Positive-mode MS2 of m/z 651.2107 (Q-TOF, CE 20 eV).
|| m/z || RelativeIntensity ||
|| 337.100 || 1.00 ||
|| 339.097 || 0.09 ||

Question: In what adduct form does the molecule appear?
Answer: [2M+Na]+
Question: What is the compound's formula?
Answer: C14H19FN2O3S
